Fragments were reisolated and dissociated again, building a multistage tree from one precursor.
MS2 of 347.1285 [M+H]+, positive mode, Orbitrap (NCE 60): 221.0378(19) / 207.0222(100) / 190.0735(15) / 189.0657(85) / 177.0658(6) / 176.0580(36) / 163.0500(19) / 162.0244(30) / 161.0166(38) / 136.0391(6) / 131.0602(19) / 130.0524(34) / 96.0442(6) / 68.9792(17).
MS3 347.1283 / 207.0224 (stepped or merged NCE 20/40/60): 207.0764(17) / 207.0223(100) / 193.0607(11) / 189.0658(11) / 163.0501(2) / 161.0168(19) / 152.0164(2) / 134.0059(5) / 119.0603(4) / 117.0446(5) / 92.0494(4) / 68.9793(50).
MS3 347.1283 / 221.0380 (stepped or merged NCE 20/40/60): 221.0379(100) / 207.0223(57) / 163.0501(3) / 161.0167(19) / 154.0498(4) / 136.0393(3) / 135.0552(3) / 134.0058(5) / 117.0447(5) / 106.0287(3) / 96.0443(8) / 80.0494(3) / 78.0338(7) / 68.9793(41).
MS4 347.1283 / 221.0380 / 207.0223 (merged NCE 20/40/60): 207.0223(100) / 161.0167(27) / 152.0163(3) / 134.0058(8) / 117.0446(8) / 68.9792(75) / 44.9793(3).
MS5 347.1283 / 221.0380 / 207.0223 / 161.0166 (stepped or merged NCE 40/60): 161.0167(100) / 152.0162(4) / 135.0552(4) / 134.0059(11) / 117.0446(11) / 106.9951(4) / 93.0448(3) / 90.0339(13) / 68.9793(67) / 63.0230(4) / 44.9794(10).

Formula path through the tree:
C15H19N6O2S+, minus C6H12N4 gives C9H7N2O2S+
C15H19N6O2S+, minus C5H10N4 gives C10H9N2O2S+, minus CH2 gives C9H7N2O2S+, minus CH2O2 gives C8H5N2S+
Formula: C15H18N6O2S
Smiles: COC(=O)c1cccn2cc(CSc3nnnn3C(C)(C)C)nc12
